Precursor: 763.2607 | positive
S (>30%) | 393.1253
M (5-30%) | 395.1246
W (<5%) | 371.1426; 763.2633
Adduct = [2M+Na]+
Formula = C20H22N2O3S
Rdbe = 11
Instrument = Bruker timsTOF Pro 2
Collision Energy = 20/40/60 eV combined
Ccs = 275.6
